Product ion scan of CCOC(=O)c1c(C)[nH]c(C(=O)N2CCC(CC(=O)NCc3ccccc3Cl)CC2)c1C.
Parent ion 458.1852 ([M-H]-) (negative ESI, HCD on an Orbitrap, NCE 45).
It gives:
+++, > 30 %: 166.087 [C9H12NO2-] 209.092 317.150 [C17H21N2O4-] | ++, 5–30 %: 458.187 [C24H29ClN3O4-]
